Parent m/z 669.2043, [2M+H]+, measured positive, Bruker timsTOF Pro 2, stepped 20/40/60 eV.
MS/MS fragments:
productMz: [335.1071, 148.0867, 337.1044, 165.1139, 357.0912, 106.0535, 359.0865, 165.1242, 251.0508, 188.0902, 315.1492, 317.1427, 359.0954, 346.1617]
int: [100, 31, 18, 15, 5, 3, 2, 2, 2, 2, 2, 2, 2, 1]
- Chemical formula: C16H16ClFN4O
- Exercise: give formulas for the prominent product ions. 165.1139 C8H13N4+, 148.0867 C8H10N3+
- Inferred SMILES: Nc1ccc(C2CCCN2C(=O)Cc2c(F)cccc2Cl)nn1
- Proposed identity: 1-[2-(6-aminopyridazin-3-yl)pyrrolidin-1-yl]-2-(2-chloro-6-fluorophenyl)ethan-1-one
